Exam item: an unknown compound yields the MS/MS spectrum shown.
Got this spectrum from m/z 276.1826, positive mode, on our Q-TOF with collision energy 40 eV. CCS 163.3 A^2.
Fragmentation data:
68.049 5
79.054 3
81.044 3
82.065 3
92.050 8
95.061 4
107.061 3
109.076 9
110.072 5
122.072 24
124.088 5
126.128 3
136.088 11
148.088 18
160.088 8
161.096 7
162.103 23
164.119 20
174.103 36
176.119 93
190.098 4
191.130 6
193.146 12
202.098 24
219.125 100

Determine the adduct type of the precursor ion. [M+H]+
Molecular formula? C14H21N5O
Groups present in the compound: urea, piperidine
Give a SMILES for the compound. C1C(c2n[nH]c(C3CC3)n2)CCCN1C(=O)NCC=C
